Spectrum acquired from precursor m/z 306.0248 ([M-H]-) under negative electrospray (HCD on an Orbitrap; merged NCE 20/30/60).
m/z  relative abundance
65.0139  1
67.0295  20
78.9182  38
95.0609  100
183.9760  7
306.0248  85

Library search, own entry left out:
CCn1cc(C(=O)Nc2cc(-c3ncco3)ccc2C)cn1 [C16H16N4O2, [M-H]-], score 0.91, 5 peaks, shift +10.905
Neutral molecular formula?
C13H14BrN3O
What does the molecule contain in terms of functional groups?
amide; benzene ring; pyrazole; aryl bromide
Best-matching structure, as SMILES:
CCn1cc(C(=O)Nc2ccc(Br)c(C)c2)cn1
Any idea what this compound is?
N-(4-bromo-3-methylphenyl)-1-ethyl-1H-pyrazole-4-carboxamide
